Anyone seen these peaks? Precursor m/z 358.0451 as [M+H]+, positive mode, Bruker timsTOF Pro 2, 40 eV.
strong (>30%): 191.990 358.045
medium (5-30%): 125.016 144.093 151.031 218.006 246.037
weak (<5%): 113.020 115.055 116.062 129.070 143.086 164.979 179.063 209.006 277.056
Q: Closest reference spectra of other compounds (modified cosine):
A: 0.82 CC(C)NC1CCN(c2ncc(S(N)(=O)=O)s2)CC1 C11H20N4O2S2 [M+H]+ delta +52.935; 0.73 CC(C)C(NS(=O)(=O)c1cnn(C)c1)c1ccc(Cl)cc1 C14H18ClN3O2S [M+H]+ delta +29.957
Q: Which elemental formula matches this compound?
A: C14H16ClN3O2S2
Q: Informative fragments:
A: 125.016 = chlorobenzyl
Q: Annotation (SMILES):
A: NS(=O)(=O)c1cnc(N2CCC(c3ccc(Cl)cc3)CC2)s1
